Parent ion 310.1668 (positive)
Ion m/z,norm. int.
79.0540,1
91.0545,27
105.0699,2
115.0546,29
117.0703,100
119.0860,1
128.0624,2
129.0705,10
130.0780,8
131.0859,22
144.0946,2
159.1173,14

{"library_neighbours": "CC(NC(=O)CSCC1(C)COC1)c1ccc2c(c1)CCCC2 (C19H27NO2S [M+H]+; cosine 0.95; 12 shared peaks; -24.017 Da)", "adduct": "[M+H]+", "candidate_formulas": "C17H19N5O (+1.8 ppm), C15H24N3O2P (-3.5 ppm), C11H24ClN5O3 (+8.9 ppm); 21 CHNOPSFCl formulas within 10 ppm", "formula": "C17H19N5O", "fragments": "159.1173 C12H15+, 131.0859 C10H11+, 130.0780 C10H10+, 129.0705 C10H9+, 117.0703 C9H9+, 115.0546 C9H7+, 91.0545 C7H7+", "diagnostic_ions": "91.0545 = benzyl/tropylium", "smiles": "CC(NC(=O)Cn1cnnc1C#N)c1ccc2c(c1)CCCC2", "instrument": "Bruker timsTOF Pro 2", "collision_energy": "60 eV", "ccs": "189.2"}
